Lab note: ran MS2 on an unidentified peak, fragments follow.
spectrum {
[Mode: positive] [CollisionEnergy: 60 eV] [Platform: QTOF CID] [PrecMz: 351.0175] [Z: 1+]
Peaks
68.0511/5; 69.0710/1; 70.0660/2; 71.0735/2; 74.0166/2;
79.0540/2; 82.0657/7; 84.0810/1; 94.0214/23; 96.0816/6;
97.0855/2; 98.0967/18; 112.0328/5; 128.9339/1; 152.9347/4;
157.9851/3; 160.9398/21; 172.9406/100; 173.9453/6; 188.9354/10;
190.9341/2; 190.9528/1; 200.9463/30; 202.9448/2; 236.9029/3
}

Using [M+H]+, the arithmetic 351.0175 - 1.0073 gives 350.0102 Da for M.
Elemental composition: C12H16BrFN2O2S, +0.7 ppm, RDBE 5.
So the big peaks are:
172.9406 C6H3BrF+, loss of C6H14N2O2S
98.0967 C6H12N+, loss of C6H5BrFNO2S
96.0816 C6H10N+, loss of C6H7BrFNO2S
94.0214 C6H3F+, loss of C6H14BrN2O2S
82.0657 C5H8N+, loss of C7H9BrFNO2S
Bond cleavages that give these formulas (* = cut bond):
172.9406 *c1ccc(F)cc1Br
98.0967 *CCC1CCNC1
96.0816 *CCC1CCNC1
94.0214 *c1ccc(F)cc1*
The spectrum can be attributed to 2-bromo-4-fluoro-N-[2-(pyrrolidin-3-yl)ethyl]benzene-1-sulfonamide, C12H16BrFN2O2S, O=S(=O)(NCCC1CCNC1)c1ccc(F)cc1Br.
